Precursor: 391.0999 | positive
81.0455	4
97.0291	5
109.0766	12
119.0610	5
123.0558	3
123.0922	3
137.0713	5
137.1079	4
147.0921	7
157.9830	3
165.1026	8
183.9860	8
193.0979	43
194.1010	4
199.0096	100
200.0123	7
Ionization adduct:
[M+H]+
Elemental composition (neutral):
C18H19ClN4O2S
Which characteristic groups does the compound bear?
amide; benzene ring; pyrazole; thiazole; aryl chloride
Report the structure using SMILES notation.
CCn1cc(C2OCCC2C(=O)N(C)c2nc3c(Cl)cccc3s2)cn1
Instrument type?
Bruker timsTOF Pro 2
Collision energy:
stepped 20/40/60 eV
Collision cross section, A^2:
189.5
